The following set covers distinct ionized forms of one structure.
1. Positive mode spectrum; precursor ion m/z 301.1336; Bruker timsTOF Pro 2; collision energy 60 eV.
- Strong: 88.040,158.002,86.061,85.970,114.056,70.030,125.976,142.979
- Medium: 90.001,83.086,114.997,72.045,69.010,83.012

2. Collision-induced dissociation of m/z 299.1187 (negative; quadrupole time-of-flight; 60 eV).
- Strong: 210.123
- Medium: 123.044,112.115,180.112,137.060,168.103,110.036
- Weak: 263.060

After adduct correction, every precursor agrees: 300.1263 from 301.1336 as [M+H]+, 300.1260 from 299.1187 as [M-H]-.
What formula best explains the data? C12H20N4O3S. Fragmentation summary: from the [M-H]- precursor, 168.103 C9H14NO2-; 137.060 C8H9O2-; 123.044 C7H7O2-; 112.115 C7H14N-. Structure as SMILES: COc1nnc(NC(=O)N2CCOCC2CC(C)C)s1.
